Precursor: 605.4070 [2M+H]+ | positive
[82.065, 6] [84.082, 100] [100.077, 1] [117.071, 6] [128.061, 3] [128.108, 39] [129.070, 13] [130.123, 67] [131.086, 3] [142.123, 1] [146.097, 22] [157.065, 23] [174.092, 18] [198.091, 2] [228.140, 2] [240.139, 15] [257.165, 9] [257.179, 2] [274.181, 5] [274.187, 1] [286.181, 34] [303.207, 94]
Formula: C18H26N2O2
Diagnostic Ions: 84.082 = tetrahydropyridinium (piperidine type)
Groups: amide, secondary amine, benzene ring, piperidine
Smiles: CCOC1CCCN(C(=O)Cc2cccc3c2CCNC3)C1
Name: 1-(3-ethoxypiperidin-1-yl)-2-(1,2,3,4-tetrahydroisoquinolin-5-yl)ethan-1-one
Instrument: Bruker timsTOF Pro 2
Collision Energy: 60 eV
Ccs: 244.7
